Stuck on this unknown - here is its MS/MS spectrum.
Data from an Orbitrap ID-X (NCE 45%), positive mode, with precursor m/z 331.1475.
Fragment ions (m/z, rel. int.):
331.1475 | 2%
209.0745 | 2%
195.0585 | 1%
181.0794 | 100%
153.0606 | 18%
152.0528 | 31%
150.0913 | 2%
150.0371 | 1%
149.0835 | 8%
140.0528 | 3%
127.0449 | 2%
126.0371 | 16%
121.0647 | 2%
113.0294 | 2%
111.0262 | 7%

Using [M+H]+, the arithmetic 331.1475 - 1.0073 gives 330.1402 Da for M.
Q: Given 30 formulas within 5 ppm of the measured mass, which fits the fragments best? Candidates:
C18H22N2O2S +0.1 ppm, 100%
C15H23FN2O3S -3.4 ppm, 100%
C11H19FN8OS +4.7 ppm, 100%
Rather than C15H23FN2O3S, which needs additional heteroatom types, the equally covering C18H22N2O2S is selected (+0.1 ppm, RDBE 9).
Consistent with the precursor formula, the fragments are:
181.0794 C9H13N2S+, loss of C9H10O2
153.0606 C8H11NS+, loss of C10H12NO2
152.0528 C8H10NS+, loss of C10H13NO2
149.0835 C9H11NO+, loss of C9H12NOS
126.0371 C6H8NS+, loss of C12H15NO2
111.0262 C6H7S+, loss of C12H16N2O2
Fragment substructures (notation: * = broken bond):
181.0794 *N(C)C1CCCc2nc(C)sc21
153.0606 *C1CCCc2nc(C)sc21
152.0528 *C1CCCc2nc(C)sc21
126.0371 *CCc1nc(C)sc1*
The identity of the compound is Cc1cccc(OCC(=O)N(C)C2CCCc3nc(C)sc32)c1, formula C18H22N2O2S.
